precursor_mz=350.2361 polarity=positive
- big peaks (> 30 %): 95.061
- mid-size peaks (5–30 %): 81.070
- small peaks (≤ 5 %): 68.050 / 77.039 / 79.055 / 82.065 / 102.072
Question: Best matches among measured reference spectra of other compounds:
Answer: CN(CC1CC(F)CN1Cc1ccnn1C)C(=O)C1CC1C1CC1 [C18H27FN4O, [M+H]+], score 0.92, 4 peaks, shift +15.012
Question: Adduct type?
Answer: [M+H]+
Question: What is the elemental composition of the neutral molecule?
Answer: C18H28FN5O
Question: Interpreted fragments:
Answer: 102.072 C5H9FN+; 81.070 C6H9+; 79.055 C6H7+
Question: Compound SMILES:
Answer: CN(CC1CC(F)CN1Cc1ccnn1C)C(=O)NC1C=CCCC1
Question: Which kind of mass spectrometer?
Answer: Bruker timsTOF Pro 2
Question: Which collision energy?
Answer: 60 eV
Question: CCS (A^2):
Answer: 183.5
